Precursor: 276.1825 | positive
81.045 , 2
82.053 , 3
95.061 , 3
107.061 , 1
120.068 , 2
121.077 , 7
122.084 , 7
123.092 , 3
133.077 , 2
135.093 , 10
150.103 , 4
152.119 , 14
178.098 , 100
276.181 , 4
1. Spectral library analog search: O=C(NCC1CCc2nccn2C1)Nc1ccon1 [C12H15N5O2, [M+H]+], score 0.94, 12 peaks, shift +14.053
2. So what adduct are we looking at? [M+H]+
3. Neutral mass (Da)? 275.1746
4. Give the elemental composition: C14H21N5O
5. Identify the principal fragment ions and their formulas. 178.098 C9H12N3O+; 152.119 C8H14N3+; 150.103 C8H12N3+; 135.093 C8H11N2+; 123.092 C7H11N2+; 122.084 C7H10N2+; 121.077 C7H9N2+
6. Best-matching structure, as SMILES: CC(C)(C#N)CNC(=O)NCC1CCc2nccn2C1
7. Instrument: Bruker timsTOF Pro 2
8. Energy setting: 40 eV
9. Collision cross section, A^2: 160.4
